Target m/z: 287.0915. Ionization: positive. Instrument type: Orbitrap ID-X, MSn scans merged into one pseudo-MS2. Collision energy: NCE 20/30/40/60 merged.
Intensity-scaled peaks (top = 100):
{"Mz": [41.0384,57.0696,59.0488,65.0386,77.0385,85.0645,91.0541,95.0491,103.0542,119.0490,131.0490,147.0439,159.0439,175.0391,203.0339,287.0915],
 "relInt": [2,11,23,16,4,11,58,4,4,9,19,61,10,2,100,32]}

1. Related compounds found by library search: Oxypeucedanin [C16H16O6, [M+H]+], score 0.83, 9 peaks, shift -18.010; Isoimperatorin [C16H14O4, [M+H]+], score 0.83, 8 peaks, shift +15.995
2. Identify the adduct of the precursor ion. [M+H]+
3. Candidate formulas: C16H14O5 (+0.3 ppm), C10H7FN10 (+1.1 ppm), C9H14N6O3S (-2.0 ppm), C13H15FO6 (-3.6 ppm), C9H11F5N4O (-3.8 ppm); 21 CHNOPSFCl formulas within 5 ppm
4. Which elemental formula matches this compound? C16H14O5
5. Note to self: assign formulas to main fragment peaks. 203.0339 C11H7O4+; 65.0386 C5H5+; 59.0488 C3H7O+
6. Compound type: Coumarins and derivatives
7. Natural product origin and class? Shikimates and Phenylpropanoids / Coumarins
8. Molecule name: (+)-Oxypeucedanin
9. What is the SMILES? c1cc(=O)oc2cc3occc3c(OCC3OC3(C)C)c12
